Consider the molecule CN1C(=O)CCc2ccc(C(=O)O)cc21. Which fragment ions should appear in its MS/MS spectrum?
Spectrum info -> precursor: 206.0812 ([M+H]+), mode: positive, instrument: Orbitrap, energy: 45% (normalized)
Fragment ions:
164.0706 100 C9H10NO2+
206.0813 16 C11H12NO3+
163.0628 12 C9H9NO2+
105.0333 8 C7H5O+
188.0709 6 C11H10NO2+
